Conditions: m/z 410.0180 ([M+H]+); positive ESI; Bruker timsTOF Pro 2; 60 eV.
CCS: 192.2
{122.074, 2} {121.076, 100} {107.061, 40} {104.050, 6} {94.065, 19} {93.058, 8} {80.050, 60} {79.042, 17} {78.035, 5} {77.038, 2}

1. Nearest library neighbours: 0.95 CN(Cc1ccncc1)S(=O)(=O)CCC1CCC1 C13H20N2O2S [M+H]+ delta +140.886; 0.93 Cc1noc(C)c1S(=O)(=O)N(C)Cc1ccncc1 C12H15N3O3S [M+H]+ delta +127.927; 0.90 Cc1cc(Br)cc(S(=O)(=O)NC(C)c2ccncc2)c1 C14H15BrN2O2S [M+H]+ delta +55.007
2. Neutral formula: C16H16BrN3O3S
3. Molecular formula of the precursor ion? C16H17BrN3O3S+
4. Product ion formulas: 121.076 C7H9N2+; 107.061 C6H7N2+; 104.050 C7H6N+; 94.065 C6H8N+; 93.058 C6H7N+; 80.050 C5H6N+; 79.042 C5H5N+; 78.035 C5H4N+
5. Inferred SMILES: CN(Cc1ccncc1)S(=O)(=O)c1cc2c(cc1Br)CCC(=O)N2
